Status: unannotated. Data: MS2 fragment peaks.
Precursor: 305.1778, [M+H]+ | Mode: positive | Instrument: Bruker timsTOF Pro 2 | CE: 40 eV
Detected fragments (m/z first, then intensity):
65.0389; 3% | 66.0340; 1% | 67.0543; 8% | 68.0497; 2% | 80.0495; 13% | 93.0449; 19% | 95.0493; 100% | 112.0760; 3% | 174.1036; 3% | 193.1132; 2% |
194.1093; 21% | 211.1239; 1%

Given [M+H]+, one obtains M = 305.1778 - 1.0073 = 304.1705 Da.
formula_candidates=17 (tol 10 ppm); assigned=C16H21FN4O; error=+1.9 ppm; rdbe=8
Subformula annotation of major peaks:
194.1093 C10H13FN3+, loss of C6H9NO
95.0493 C6H7O+, loss of C10H15FN4
93.0449 C5H5N2+, loss of C11H17FN2O
80.0495 C5H6N+, loss of C11H16FN3O
67.0543 C5H7+, loss of C11H15FN4O
The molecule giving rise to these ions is O=C(NCC1CC(F)CN1Cc1cncnc1)C1=CCCC1 (C16H21FN4O).
